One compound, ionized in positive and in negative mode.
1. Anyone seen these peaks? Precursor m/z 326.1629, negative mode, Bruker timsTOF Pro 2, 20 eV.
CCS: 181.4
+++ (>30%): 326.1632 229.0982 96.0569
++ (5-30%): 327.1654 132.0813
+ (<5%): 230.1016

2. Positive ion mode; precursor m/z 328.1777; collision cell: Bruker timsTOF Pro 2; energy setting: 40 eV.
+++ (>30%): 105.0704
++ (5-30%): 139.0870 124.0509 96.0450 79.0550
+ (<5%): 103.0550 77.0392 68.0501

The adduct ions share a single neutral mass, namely 327.1702 from 326.1629 as [M-H]-; 327.1704 from 328.1777 as [M+H]+.
{"formula": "C17H21N5O2", "fragments": "from the [M+H]+ precursor, 139.0870 C7H11N2O+, 124.0509 C5H6N3O+, 105.0704 C8H9+, 96.0450 C5H6NO+, 79.0550 C6H7+", "smiles": "Cn1nncc1CC(=O)NC1CCN(Cc2ccc(C)cc2)C1=O"}
